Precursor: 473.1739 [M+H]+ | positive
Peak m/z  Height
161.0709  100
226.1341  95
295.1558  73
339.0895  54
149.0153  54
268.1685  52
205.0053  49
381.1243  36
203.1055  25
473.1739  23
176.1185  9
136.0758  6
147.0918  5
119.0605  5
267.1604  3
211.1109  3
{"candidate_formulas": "C27H25ClN4O2 (0.0 ppm), C18H31Cl2F5N2O2 (-3.5 ppm), C12H23ClF6N10O (+3.6 ppm), C28H20N6O2 (+3.9 ppm); 155 CHNOPSFCl formulas within 5 ppm", "formula": "C27H25ClN4O2", "class": "Benzene and substituted derivatives / Anilides", "name": "MK2-IN-1", "smiles": "O=C(c1ccc(-c2ccc(Cl)cc2)o1)N(Cc1ccccn1)c1ccc(N2CCNCC2)cc1", "instrument": "Orbitrap ID-X", "collision_energy": "merged NCE 20/30/45/60"}
